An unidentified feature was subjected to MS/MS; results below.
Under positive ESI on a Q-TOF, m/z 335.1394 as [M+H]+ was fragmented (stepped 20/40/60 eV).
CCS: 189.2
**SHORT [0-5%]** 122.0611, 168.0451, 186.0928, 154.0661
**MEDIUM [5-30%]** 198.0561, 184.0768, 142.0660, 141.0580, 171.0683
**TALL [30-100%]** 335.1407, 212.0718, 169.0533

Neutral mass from [M+H]+: 335.1394 - 1.0073 = 334.1321 Da.
The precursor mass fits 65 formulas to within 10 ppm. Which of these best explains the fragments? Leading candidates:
C13H18N8OS -0.9 ppm, 100%
C20H18N2O3 +1.1 ppm, 100%
C17H19FN2O4 -2.3 ppm, 100%
Candidate C20H18N2O3 preferred (+1.1 ppm, RDBE 13); candidates such as C13H18N8OS achieve the same coverage only with more heteroatom kinds.
Formulas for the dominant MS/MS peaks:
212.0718 C13H10NO2+, loss of C7H9NO
198.0561 C12H8NO2+, loss of C8H11NO
184.0768 C12H10NO+, loss of C8H9NO2
169.0533 C11H7NO+, loss of C9H12NO2
142.0660 C10H8N+, loss of C10H11NO3
Substructure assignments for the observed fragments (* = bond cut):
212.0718 *C(=O)c1ccc(OC)c(-c2ccccn2)c1
198.0561 *Oc1ccc(C(*)=O)cc1-c1ccccn1
184.0768 *c1ccc(OC)c(-c2ccccn2)c1
169.0533 *Oc1ccc(*)cc1-c1ccccn1
Pretty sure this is COc1ccc(C(=O)Nc2ccc(O)c(C)c2)cc1-c1ccccn1 - formula checks out as C20H18N2O3.
